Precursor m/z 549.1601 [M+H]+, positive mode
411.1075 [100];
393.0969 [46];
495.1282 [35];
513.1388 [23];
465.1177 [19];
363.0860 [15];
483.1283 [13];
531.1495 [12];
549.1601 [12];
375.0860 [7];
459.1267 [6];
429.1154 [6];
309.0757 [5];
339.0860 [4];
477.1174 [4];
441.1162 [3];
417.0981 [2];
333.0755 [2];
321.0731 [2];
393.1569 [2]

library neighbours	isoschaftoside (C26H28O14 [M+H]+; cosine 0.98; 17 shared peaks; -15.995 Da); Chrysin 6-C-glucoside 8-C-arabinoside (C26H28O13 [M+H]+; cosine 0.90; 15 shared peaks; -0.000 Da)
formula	C26H28O13
neutral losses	H4O2 (two waters) to 513.1388
class	Phenylpropanoids and polyketides / Flavonoids
np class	Shikimates and Phenylpropanoids; Flavonoids; Flavones
smiles	c1c(-c2ccccc2)oc2c(C3OC(CO)C(O)C(O)C3O)c(O)c(C3OCC(O)C(O)C3O)c(O)c2c1=O
name	Chrysin 6-C-arabinoside 8-C-glucoside
instrument	Orbitrap ID-X
collision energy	20% (normalized)
